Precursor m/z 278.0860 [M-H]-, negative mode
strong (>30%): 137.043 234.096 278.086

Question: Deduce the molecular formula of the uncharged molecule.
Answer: C14H17NO3S
Question: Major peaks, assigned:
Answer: 234.096 C13H16NOS-, 137.043 C8H9S-
Question: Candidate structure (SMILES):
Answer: O=C(O)C1CCN(C(=O)c2cc3c(s2)CCCC3)C1
Question: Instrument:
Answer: Bruker timsTOF Pro 2
Question: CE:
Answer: 20 eV
Question: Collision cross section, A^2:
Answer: 177.0
